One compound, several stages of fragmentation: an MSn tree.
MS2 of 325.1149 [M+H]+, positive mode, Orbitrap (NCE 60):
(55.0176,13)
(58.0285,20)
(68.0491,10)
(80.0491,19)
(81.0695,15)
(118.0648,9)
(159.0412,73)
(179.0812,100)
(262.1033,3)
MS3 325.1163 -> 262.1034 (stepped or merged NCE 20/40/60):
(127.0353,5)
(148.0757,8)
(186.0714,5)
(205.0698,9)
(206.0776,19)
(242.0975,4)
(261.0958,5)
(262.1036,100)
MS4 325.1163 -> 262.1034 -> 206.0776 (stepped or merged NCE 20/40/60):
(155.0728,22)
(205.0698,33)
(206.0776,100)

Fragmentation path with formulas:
C16H16F3N2O2+ -(CH2FNO)-> C15H14F2NO+ -(C3H4O)-> C12H10F2N+
1. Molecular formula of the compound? C16H15F3N2O2
2. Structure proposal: CN1C(=O)NC(c2cccc(C(F)(F)F)c2)C2=C1CCCC2=O
